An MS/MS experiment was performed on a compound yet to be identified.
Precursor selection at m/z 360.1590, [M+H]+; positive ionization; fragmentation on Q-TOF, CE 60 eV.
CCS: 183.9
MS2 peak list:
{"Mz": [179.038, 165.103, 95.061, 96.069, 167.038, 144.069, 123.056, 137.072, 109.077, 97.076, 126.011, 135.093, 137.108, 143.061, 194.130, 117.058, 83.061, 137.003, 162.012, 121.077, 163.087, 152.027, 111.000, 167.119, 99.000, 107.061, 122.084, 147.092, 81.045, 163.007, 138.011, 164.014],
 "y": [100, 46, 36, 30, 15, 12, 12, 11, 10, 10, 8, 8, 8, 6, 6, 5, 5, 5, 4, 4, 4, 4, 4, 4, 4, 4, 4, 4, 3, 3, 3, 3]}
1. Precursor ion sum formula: C18H23ClN5O+
2. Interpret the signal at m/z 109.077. C6H9N2+
3. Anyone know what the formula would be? C18H22ClN5O
4. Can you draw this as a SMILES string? C1COC(c2nccn2C)C(NCc2nc3ccc(Cl)cc3n2C)C1
